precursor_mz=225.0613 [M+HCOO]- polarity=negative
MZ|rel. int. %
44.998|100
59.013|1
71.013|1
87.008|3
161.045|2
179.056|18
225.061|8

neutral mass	180.0634
candidate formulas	C6H12O6 (-1.6 ppm), C5H7F3N4 (+4.5 ppm)
formula	C6H12O6
smiles	OC1C(O)C(O)C(O)C(O)C1O
name	inositol
reported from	Glycine max, Pisum sativum, Phaseolus vulgaris and others
instrument	Orbitrap ID-X
collision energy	merged NCE 15/20/60
